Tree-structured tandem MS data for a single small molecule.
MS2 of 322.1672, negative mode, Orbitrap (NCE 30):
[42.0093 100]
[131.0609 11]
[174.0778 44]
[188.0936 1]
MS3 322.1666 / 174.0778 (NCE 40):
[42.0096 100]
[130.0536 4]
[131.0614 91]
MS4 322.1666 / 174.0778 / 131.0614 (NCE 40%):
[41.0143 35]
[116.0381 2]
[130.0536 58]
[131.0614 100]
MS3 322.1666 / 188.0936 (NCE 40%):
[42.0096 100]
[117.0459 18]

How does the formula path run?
C18H20N5O-, minus C10H12O gives C8H8N5-, minus HN3 gives C8H7N2-
C18H20N5O-, minus C9H10O gives C9H10N5-
adduct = [M-H]-
formula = C18H21N5O
smiles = Cc1ccc(-n2nnnc2NCC(O)c2cc(C)cc(C)c2)cc1
